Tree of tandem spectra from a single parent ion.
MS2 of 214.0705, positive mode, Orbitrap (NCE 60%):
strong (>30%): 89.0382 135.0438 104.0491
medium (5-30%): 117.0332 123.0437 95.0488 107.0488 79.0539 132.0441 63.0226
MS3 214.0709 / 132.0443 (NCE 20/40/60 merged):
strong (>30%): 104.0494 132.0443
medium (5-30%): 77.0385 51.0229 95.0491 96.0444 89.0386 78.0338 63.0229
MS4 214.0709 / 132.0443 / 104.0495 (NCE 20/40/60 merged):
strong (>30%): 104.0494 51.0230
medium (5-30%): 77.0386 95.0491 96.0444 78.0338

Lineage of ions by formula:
C9H12NO5+, minus CH6O4 gives C8H6NO+, minus CO gives C7H6N+
ADDUCT: [M+H]+
FORMULA: C9H11NO5
SMILES: NC(C(=O)O)C(O)c1ccc(O)c(O)c1
NAME: droxidopa
